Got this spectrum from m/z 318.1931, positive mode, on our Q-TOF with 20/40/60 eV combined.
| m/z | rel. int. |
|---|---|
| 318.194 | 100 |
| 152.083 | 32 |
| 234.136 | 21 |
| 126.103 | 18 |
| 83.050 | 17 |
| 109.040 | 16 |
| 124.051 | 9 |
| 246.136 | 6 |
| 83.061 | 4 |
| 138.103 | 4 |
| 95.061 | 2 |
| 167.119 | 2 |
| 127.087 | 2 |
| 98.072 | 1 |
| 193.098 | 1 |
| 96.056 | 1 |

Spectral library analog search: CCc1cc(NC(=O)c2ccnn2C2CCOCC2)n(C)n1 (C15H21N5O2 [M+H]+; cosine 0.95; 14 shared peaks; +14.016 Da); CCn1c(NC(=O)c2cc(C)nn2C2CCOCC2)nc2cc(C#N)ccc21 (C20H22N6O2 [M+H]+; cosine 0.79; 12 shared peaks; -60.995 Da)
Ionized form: [M+H]+
Neutral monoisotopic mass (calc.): 317.1852
Top-ranked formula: C16H23N5O2
Unsaturation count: 8
Q: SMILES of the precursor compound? CCc1cc(NC(=O)c2cc(C)nn2C2CCOCC2)n(C)n1
